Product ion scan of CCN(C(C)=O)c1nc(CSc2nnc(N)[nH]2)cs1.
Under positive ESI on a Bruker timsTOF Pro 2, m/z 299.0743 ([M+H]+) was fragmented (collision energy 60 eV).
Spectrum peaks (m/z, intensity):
strong (>30%): 69.045 70.995 73.011 86.006 100.022 113.017 114.038 141.048
